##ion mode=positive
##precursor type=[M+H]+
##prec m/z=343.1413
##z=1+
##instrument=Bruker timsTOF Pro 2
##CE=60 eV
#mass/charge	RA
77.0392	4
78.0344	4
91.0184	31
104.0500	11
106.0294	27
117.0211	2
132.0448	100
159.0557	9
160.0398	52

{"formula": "C17H18N4O4", "groups": "amide, benzene ring, pyrazole", "smiles": "Cc1nc2c(C(=O)NC3COCC3Oc3cnn(C)c3)cccc2o1"}
